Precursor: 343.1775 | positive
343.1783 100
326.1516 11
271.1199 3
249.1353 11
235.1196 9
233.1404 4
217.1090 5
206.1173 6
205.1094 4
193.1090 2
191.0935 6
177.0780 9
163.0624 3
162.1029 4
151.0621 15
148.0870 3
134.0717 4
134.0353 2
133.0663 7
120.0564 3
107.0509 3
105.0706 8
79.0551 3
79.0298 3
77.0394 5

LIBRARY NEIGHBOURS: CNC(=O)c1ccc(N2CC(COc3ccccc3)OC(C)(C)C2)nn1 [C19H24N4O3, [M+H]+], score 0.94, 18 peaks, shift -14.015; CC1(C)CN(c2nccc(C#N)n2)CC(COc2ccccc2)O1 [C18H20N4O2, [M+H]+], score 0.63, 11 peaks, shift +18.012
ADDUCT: [M+H]+
FORMULA: C18H22N4O3
FRAGMENTS: 326.1516 C18H20N3O3+, 249.1353 C12H17N4O2+, 151.0621 C6H7N4O+
NEUTRAL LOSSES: H3N (ammonia) to 326.1516
SMILES: CC1(C)CN(c2ccc(C(N)=O)nn2)CC(COc2ccccc2)O1
INSTRUMENT: Bruker timsTOF Pro 2
COLLISION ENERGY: stepped 20/40/60 eV
CCS: 181.8
